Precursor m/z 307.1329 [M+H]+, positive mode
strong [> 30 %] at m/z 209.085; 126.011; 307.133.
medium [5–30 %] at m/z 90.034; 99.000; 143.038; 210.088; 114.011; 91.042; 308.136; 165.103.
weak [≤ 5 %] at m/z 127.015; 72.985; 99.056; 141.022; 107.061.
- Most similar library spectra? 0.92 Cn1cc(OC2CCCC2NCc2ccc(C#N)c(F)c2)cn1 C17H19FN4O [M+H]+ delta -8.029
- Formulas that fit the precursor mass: C15H19ClN4O (+2.9 ppm), C15H21F3OS (-2.9 ppm), C13H15FN6O2 (+5.1 ppm), C10H19FN6O2S (-5.9 ppm); 41 CHNOPSFCl formulas within 10 ppm
- What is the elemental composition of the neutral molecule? C15H19ClN4O
- Any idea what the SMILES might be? Cn1cc(OC2CCCC2NCc2ccncc2Cl)cn1
- Name: (1S,2R)-N-[(3-chloropyridin-4-yl)methyl]-2-[(1-methyl-1H-pyrazol-4-yl)oxy]cyclopentan-1-amine
- Which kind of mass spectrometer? Bruker timsTOF Pro 2
- Energy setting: stepped 20/40/60 eV
- Collision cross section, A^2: 172.6
